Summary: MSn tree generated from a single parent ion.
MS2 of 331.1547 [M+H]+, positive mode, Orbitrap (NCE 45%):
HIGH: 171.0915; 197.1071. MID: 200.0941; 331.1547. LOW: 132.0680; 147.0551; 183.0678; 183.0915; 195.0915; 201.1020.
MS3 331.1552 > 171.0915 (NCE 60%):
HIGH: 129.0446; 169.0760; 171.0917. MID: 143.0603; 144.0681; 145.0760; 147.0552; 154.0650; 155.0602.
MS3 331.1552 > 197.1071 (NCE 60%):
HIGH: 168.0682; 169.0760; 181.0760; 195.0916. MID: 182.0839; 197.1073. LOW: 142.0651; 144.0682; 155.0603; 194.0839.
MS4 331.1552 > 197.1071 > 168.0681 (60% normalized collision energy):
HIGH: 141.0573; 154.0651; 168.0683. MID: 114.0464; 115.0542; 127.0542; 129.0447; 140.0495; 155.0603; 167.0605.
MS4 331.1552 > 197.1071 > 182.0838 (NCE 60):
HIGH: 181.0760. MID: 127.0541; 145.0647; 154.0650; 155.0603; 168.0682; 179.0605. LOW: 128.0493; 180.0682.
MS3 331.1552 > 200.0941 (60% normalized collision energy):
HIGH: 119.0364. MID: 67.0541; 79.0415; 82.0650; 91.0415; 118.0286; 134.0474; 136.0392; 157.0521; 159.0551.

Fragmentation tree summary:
C20H19N4O+ -(C9H8N2O)-> C11H11N2+
C20H19N4O+ -(C7H6N2O)-> C13H13N2+ -(C2H5)-> C11H8N2+
C20H19N4O+ -(C7H6N2O)-> C13H13N2+ -(CH3)-> C12H10N2+
C20H19N4O+ -(C8H7N2)-> C12H12N2O+
{"formula": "C20H18N4O", "name": "2-(1-{furo[3,2-c]pyridin-4-yl}piperidin-4-yl)-1,8-naphthyridine", "smiles": "N1(c2nccc3occc23)CCC(c2ccc3cccnc3n2)CC1"}
